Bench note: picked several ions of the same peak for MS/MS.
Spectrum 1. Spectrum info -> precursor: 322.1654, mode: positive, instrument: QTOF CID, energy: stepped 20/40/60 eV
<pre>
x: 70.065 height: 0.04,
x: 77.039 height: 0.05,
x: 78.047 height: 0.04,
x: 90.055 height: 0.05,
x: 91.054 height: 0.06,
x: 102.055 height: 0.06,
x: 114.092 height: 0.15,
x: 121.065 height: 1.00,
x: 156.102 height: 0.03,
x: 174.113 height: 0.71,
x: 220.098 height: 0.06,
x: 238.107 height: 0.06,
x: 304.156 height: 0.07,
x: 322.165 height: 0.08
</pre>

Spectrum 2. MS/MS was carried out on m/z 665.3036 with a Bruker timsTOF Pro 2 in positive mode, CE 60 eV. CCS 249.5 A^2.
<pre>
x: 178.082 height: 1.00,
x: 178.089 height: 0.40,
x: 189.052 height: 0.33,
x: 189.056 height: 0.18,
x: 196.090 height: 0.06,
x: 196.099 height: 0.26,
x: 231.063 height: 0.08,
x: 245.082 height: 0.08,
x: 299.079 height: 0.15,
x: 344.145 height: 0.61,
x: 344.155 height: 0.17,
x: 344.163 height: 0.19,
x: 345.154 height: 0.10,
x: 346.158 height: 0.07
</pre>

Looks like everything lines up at 321.1581 from 322.1654 as [M+H]+, 321.1572 from 665.3036 as [2M+Na]+ neutral.
Formula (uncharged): C17H23NO5. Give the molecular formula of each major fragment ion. from the [M+H]+ precursor, 304.156 C17H22NO4+; 238.107 C12H16NO4+; 174.113 C8H16NO3+; 121.065 C8H9O+; 114.092 C6H12NO+. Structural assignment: COc1ccc(CC(=O)N(CCC(=O)O)C2CCOCC2)cc1. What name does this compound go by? 3-[2-(4-methoxyphenyl)-N-(oxan-4-yl)acetamido]propanoic acid.
